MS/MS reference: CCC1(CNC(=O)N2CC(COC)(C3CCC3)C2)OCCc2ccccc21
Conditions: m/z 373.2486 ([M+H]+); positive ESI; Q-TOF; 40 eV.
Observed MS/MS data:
79.055 ... 64
91.055 ... 29
93.070 ... 19
95.086 ... 31
107.086 ... 30
129.070 ... 34
156.139 ... 100
157.102 ... 27
Collision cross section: 191.2
